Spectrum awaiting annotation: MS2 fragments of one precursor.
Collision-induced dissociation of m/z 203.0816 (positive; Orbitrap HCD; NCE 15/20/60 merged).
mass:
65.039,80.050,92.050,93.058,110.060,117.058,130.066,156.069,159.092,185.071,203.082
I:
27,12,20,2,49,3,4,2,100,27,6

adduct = [M+H]+
neutral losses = H2O (water) to 185.071; CO2 (carbon dioxide) to 159.092
formula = C11H10N2O2
smiles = O=C(O)c1cccn1Cc1ccccn1
name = 1-(pyridin-2-ylmethyl)-1H-pyrrole-2-carboxylic acid
